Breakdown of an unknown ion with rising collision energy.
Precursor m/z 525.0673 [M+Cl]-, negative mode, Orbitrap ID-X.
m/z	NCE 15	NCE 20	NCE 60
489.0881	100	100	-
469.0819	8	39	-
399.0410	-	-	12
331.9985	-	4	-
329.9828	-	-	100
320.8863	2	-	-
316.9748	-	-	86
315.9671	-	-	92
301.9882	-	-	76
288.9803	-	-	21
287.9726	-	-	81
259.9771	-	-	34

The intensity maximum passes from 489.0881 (C23H20Cl2FN4O3-) at low energy to 329.9828 (C15H6Cl2N3O2-) at high energy.
Fragments	489.0881 C23H20Cl2FN4O3-; 469.0819 C23H19Cl2N4O3-; 399.0410 C19H13Cl2N4O2-; 329.9828 C15H6Cl2N3O2-; 315.9671 C14H4Cl2N3O2-
Formula	C23H21Cl2FN4O3
Class	Benzodiazines
Smiles	C=CC(=O)N1CCC(Oc2cc3c(Nc4ccc(Cl)c(Cl)c4F)ncnc3cc2OC)CC1
Name	Poziotinib
